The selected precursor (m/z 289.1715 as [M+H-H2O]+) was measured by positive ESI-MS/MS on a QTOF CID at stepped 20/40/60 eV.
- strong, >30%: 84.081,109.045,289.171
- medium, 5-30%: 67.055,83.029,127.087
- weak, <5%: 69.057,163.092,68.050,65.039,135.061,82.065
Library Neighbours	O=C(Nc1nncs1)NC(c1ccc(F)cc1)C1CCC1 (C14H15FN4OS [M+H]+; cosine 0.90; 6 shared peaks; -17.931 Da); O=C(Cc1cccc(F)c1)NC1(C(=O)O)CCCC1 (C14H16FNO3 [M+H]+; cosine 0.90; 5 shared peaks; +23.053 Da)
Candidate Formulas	C10H23FN8S (-0.8 ppm), C19H27ClO (-0.8 ppm), C17H23FN2O2 (+1.4 ppm), C15H28FO3P (-4.0 ppm); 17 CHNOPSFCl formulas within 10 ppm
Formula	C17H23FN2O2
Smiles	O=C(NCC(O)C1CC1)NCC1(c2ccc(F)cc2)CCC1
Name	3-(2-cyclopropyl-2-hydroxyethyl)-1-{[1-(4-fluorophenyl)cyclobutyl]methyl}urea
